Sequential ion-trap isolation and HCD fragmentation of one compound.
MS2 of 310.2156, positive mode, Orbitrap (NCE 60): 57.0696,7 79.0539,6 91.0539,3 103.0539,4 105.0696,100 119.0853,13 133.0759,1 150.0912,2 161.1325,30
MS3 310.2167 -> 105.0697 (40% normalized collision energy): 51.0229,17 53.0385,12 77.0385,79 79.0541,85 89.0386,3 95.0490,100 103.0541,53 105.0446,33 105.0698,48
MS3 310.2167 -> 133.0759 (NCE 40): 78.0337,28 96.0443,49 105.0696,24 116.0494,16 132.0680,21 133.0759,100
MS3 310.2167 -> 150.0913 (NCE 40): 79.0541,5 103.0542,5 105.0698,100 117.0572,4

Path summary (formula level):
C21H28NO+ -(C13H19NO)-> C8H9+
C21H28NO+ -(C12H16)-> C9H12NO+
1. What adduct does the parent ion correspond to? [M+H]+
2. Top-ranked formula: C21H27NO
3. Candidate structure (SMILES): CC(C)Cc1ccc(C(C)C(=O)NC(C)c2ccccc2)cc1
